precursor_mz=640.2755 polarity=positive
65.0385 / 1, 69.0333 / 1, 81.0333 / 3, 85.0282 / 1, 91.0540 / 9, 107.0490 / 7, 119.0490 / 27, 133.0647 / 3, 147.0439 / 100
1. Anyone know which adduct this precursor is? [M+NH4]+
2. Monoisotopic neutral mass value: 622.2414
3. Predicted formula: C34H38O11
4. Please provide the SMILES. O=C(CCc1ccc(O)cc1)CC(CCc1ccc(O)cc1)OC1OC(COC(=O)C=Cc2ccc(O)cc2)C(O)C(O)C1O
5. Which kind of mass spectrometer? Orbitrap ID-X
6. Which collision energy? NCE 60
